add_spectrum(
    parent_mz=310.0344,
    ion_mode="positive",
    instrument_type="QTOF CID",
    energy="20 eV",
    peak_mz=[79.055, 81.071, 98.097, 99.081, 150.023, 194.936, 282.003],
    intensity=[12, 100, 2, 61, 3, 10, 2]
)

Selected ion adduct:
[M+H]+
What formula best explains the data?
C11H16ClNO3S2
Proposed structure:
Cc1cc(S(=O)(=O)NC2CCCOCC2)sc1Cl
Which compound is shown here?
5-chloro-4-methyl-N-(oxepan-4-yl)thiophene-2-sulfonamide
